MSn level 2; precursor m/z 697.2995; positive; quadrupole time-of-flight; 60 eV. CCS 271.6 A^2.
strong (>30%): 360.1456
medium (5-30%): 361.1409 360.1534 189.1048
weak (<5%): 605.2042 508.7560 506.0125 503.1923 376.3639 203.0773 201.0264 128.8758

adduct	[2M+Na]+
formula	C18H19N5O2
rdbe	12
